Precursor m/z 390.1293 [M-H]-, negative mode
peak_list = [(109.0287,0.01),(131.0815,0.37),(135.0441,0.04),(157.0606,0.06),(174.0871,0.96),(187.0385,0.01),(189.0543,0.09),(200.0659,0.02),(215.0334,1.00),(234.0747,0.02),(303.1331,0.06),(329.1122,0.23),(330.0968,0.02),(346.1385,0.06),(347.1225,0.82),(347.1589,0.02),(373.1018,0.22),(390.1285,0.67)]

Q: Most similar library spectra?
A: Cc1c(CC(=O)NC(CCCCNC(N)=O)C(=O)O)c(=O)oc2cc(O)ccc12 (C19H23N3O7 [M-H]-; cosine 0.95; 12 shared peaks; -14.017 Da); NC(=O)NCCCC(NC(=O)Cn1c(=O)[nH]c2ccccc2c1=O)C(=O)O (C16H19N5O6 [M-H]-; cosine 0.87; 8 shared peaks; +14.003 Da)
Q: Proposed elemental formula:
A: C18H21N3O7
Q: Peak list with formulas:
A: 373.1018 C18H17N2O7-; 347.1225 C17H19N2O6-; 329.1122 C17H17N2O5-; 174.0871 C6H12N3O3-; 131.0815 C5H11N2O2-
Q: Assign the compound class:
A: Organic acids and derivatives > Carboxylic acids and derivatives > Amino acids, peptides, and analogues
Q: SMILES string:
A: Cc1c(CC(=O)NC(CCCNC(N)=O)C(=O)O)c(=O)oc2cc(O)ccc12
Q: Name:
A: EiM07-20341
Q: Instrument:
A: Orbitrap ID-X
Q: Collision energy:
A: NCE 20
